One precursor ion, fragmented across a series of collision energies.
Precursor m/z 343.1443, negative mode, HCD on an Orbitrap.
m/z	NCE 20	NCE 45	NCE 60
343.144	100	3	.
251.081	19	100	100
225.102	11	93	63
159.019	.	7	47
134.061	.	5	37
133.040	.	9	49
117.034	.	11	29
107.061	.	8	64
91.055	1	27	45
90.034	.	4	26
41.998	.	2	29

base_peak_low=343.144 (C22H19N2O2-); base_peak_high=251.081 (C15H11N2O2-)
By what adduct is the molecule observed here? [M-H]-. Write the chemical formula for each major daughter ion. 251.081 C15H11N2O2-; 225.102 C14H13N2O-; 159.019 C8H3N2O2-; 134.061 C8H8NO-; 133.040 C7H5N2O-; 117.034 C8H5O-; 107.061 C6H7N2-; 91.055 C7H7-. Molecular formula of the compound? C22H20N2O2. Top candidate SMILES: Cc1ccc(NC(=O)c2cccc(NC(=O)Cc3ccccc3)c2)cc1.
